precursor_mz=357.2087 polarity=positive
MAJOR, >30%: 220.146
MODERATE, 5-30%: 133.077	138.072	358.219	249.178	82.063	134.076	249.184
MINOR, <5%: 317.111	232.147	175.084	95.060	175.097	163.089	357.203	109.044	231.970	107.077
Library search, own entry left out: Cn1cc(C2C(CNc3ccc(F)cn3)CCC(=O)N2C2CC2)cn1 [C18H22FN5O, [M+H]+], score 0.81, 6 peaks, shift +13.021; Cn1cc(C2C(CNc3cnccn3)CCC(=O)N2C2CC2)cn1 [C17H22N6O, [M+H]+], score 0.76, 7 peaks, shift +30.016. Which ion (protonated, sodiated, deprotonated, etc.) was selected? [M+H]+. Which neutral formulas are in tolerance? C20H25FN4O (+0.5 ppm), C16H30F2O6 (+1.1 ppm), C15H34ClN2O3P (+5.2 ppm); 45 CHNOPSFCl formulas within 10 ppm. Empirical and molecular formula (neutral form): C20H25FN4O. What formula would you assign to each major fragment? 249.178 C15H22FN2+, 232.147 C13H18N3O+, 220.146 C12H18N3O+, 175.097 C9H11N4+, 138.072 C8H9FN+, 133.077 C8H9N2+, 95.060 C5H7N2+. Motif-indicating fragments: 109.044 = fluorobenzyl. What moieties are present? lactam, secondary amine, benzene ring, pyrazole, aryl fluoride. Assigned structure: Cn1cc(C2C(CNCc3ccccc3F)CCC(=O)N2C2CC2)cn1. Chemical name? (5R,6S)-1-cyclopropyl-5-({[(2-fluorophenyl)methyl]amino}methyl)-6-(1-methyl-1H-pyrazol-4-yl)piperidin-2-one. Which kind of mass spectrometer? Bruker timsTOF Pro 2. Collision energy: 20 eV. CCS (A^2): 272.0.
